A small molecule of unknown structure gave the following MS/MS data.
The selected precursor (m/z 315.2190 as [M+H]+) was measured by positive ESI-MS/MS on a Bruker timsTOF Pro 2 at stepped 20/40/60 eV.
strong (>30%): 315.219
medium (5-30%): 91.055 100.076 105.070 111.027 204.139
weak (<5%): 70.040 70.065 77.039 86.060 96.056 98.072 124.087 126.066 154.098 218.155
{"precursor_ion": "C18H27N4O+", "formula": "C18H26N4O", "groups": "tertiary amine, benzene ring, morpholine", "name": "2-(4-ethyl-4H-1,2,4-triazol-3-yl)-4-(3-phenylbutyl)morpholine", "smiles": "CCn1cnnc1C1CN(CCC(C)c2ccccc2)CCO1"}
